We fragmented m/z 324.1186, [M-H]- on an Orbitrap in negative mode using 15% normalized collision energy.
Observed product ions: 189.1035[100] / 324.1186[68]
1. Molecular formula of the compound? C18H19N3OS
2. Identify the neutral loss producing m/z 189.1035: C7H5NS
3. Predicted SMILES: O=C(c1ccc(NC(=S)Nc2ccccc2)cc1)N1CCCC1
